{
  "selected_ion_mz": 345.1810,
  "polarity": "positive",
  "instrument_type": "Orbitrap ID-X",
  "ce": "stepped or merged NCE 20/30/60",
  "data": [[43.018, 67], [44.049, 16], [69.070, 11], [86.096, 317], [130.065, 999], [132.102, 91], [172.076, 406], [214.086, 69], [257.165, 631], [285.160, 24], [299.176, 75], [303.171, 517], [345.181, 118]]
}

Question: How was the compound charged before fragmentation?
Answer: [M+H]+
Question: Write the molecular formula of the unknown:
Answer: C19H24N2O4
Question: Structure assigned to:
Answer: (2S)-2-[3-(3-acetylindol-1-yl)propanoylamino]-4-methylpentanoic acid
Question: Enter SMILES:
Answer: CC(=O)c1cn(CCC(=O)NC(CC(C)C)C(=O)O)c2ccccc12
